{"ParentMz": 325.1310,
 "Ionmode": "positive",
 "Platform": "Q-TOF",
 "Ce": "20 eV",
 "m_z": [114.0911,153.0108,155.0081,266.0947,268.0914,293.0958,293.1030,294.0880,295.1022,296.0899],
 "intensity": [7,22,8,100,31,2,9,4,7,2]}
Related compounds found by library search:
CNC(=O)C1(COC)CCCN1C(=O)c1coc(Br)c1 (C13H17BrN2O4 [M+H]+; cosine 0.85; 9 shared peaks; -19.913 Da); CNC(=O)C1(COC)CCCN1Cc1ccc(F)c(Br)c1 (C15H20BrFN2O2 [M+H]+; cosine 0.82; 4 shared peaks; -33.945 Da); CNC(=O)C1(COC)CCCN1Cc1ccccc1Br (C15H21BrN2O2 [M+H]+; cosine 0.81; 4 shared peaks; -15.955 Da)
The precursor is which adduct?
[M+H]+
Based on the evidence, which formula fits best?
C16H21ClN2O3
Which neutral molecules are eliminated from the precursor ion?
CH5N (methylamine) to 294.0880; CH4O (methanol) to 293.1030
Enter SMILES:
CNC(=O)C1(COC)CCCN1C(=O)c1cc(C)cc(Cl)c1
